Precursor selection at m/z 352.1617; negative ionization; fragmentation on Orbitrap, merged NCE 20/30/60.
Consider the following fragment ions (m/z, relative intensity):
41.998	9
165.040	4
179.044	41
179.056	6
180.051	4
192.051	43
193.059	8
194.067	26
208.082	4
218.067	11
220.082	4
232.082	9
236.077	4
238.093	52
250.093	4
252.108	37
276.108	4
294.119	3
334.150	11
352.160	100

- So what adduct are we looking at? [M-H]-
- Key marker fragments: 41.998 = cyanate
- What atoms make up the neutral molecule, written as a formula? C15H23N5O5
- Functional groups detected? alcohol; imidazole; pyrimidine
- What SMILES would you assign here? c1(=O)[nH]c(=O)c2c(nc(NCC(C)O)n2CC(O)COCC=C)n1C
